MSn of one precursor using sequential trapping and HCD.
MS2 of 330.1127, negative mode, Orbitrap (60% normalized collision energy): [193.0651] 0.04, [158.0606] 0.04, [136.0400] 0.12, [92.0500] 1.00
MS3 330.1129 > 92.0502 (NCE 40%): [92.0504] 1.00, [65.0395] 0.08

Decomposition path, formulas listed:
C21H16NO3- -(C15H10O3)-> C6H6N-
Q: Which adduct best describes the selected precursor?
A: [M-H]-
Q: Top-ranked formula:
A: C21H17NO3
Q: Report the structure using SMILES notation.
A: CC(=CC(=O)Nc1ccccc1C(=O)O)c1ccc2ccccc2c1
